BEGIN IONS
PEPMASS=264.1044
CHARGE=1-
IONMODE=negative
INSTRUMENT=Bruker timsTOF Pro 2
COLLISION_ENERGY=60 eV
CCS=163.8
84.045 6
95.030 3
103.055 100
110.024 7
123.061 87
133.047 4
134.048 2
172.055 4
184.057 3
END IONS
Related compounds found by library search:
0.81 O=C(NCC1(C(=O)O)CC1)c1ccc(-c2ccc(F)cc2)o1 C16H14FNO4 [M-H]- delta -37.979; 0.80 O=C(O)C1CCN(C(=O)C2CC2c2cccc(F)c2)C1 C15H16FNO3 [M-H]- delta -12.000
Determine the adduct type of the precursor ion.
[M-H]-
From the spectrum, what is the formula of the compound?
C14H16FNO3
Which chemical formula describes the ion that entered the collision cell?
C14H15FNO3-
Major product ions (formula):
123.061 C8H8F-; 110.024 C5H4NO2-; 103.055 C8H7-
Propose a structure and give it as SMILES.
Cc1cc(F)ccc1CCNC(=O)C1CC1C(=O)O
